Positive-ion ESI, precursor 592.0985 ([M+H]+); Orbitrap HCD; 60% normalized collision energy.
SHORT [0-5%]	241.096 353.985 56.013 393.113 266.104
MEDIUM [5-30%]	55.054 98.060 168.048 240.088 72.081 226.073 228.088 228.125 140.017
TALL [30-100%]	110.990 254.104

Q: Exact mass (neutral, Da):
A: 591.0913
Q: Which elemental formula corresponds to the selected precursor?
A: C23H27IN7O2S+
Q: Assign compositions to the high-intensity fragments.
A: 168.048 C8H10NOS+; 110.990 C5H3OS+; 98.060 C5H8NO+; 72.081 C4H10N+; 55.054 C4H7+
Q: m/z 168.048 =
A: C8H10NOS+
Q: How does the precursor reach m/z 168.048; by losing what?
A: C15H17IN6O
Q: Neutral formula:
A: C23H26IN7O2S
Q: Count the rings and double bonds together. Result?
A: 14
Q: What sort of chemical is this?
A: Benzene and substituted derivatives / N-phenylureas
Q: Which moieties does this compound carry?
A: amide, aniline nitrogen, urea, benzene ring, pyrrolidine, thiophene, pyrimidine
Q: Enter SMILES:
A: C(=O)(NCCCNc1nc(Nc2cccc(NC(=O)N3CCCC3)c2)ncc1I)c1cccs1
